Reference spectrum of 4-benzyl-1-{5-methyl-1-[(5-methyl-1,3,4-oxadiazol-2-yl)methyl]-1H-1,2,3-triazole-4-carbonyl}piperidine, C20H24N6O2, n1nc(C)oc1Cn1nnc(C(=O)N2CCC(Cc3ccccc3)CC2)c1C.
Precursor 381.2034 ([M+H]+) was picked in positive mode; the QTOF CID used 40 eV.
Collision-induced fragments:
strong (>30%): 109.040 [C5H5N2O+] 152.083 174.129 [C12H16N+] 176.145 [C12H18N+]
medium (5-30%): 91.055 [C7H7+] 111.056 137.108 227.155
Collision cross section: 200.4
